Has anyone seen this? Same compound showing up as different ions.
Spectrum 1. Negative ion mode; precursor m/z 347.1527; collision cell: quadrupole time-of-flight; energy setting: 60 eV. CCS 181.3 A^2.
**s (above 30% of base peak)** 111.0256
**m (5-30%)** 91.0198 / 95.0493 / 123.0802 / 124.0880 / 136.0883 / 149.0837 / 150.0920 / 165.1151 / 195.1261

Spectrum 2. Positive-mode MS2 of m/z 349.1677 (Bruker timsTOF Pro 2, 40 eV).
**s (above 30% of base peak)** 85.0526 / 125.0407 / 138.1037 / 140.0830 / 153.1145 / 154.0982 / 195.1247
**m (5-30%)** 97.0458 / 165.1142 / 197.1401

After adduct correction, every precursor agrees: 348.1600 from 347.1527 as [M-H]-; 348.1604 from 349.1677 as [M+H]+.
1. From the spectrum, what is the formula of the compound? C17H21FN4O3
2. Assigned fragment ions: from the [M-H]- precursor, 150.0920 C9H12NO-; 149.0837 C7H9N4-; 136.0883 C7H10N3-; 124.0880 C6H10N3-; 111.0256 C6H4FO-
3. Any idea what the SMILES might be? CCCc1n[nH]c(C2CN(C(=O)COc3ccccc3F)CCO2)n1
4. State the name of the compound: 2-(2-fluorophenoxy)-1-[2-(3-propyl-1H-1,2,4-triazol-5-yl)morpholin-4-yl]ethan-1-one
